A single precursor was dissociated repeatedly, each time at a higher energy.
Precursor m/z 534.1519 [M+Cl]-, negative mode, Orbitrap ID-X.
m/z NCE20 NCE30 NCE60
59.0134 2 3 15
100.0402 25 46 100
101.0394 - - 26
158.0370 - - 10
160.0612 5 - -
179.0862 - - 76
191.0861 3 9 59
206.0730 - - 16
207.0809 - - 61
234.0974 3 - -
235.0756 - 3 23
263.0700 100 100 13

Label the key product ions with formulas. 235.0756 C16H11O2-; 207.0809 C15H11O-; 191.0861 C15H11-; 179.0862 C14H11-; 101.0394 C8H5-; 100.0402 C4H6NO2-; 59.0134 C2H3O2-
Formula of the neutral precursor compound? C26H29NO9
Chemical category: Organic oxygen compounds > Organooxygen compounds > Carbohydrates and carbohydrate conjugates
Resolved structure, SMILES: c1cccc(C(O)C2=C(c3ccccc3)C(OC3OC(COC)C(O)C(O)C3NC(C)=O)OC2=O)c1
